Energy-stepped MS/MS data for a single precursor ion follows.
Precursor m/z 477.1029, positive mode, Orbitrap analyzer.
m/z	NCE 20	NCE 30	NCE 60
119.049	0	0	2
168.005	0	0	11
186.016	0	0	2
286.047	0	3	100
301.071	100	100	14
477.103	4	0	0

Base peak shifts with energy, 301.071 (C16H13O6+) first, then 286.047 (C15H10O6+) at the top of the ramp.
Which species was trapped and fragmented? [M+H]+
Label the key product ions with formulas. 301.071 C16H13O6+, 286.047 C15H10O6+
Which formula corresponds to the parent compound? C22H20O12
Class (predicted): Phenylpropanoids and polyketides > Flavonoids > Flavonoid glycosides
Annotation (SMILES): COc1c(OC2OC(C(=O)O)C(O)C(O)C2O)cc2oc(-c3ccccc3O)cc(=O)c2c1O
